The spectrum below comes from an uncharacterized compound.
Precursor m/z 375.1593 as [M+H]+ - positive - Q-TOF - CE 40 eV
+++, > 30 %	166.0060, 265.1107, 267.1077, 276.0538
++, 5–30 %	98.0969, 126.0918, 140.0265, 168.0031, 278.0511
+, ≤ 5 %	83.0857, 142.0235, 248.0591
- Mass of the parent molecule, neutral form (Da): 374.1510
- Which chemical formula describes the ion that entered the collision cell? C19H24ClN4O2+
- For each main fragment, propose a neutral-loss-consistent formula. 276.0538 C13H11ClN3O2+; 265.1107 C14H18ClN2O+; 166.0060 C8H5ClNO+
- Fragment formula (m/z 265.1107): C14H18ClN2O+
- Which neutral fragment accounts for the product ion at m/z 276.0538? C6H13N
- What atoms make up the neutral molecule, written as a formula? C19H23ClN4O2
- Double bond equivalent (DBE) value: 10
- Present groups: amide; aniline nitrogen; benzene ring; piperidine; aryl chloride
- Which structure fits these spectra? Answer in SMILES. CC1CCCCN1C(=O)c1ccc(NCc2noc(C3CC3)n2)cc1Cl
